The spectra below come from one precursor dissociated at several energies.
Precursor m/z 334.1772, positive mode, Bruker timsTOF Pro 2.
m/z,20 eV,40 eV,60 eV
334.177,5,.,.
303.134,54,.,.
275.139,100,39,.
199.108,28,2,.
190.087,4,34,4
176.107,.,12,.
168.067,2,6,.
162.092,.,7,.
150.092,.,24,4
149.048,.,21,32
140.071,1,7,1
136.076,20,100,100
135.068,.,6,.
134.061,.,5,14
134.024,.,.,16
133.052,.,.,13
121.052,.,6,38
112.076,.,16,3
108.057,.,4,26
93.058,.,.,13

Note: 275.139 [C15H19N2O3+] is the top peak at low CE, replaced by 136.076 [C8H10NO+] once the energy is high.
Q: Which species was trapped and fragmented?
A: [M+H]+
Q: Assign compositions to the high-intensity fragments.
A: 303.134 C16H19N2O4+, 275.139 C15H19N2O3+, 199.108 C9H15N2O3+, 190.087 C11H12NO2+, 176.107 C11H14NO+, 150.092 C9H12NO+, 149.048 C8H7NO2+, 136.076 C8H10NO+
Q: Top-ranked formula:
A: C17H23N3O4
Q: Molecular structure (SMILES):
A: CCN(CC(=O)NC)C(=O)C1CC(=O)N(c2ccc(OC)cc2)C1
